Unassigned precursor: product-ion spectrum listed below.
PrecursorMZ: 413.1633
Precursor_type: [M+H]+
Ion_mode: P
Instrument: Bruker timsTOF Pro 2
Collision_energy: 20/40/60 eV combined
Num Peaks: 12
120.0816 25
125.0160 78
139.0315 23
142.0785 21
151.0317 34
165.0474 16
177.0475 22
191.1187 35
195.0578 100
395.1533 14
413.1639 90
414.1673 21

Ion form [M+H]+; neutral M computed as 413.1633 - 1.0073 = 412.1560.
Elemental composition C23H25ClN2O3 (+1.6 ppm, RDBE 12), picked from 159 formulas within 10 ppm.
Diagnostic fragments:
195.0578 C11H12ClO+, loss of C12H14N2O2
191.1187 C11H15N2O+, loss of C12H11ClO2
177.0475 C11H10Cl+, loss of C12H16N2O3
151.0317 C9H8Cl+, loss of C14H18N2O3
139.0315 C8H8Cl+, loss of C15H18N2O3
125.0160 C7H6Cl+, loss of C16H20N2O3; chlorobenzyl
120.0816 C8H10N+, loss of C15H16ClNO3
Fragment-to-structure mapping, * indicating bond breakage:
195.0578 *C1(c2ccccc2Cl)CCOCC1
191.1187 *NC1CCN(c2ccc(C)cc2)C1=O
120.0816 *CN(*)c1ccc(C)cc1
So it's Cc1ccc(N2CCC(NC(=O)C3(c4ccccc4Cl)CCOCC3)C2=O)cc1, which fits C23H25ClN2O3.
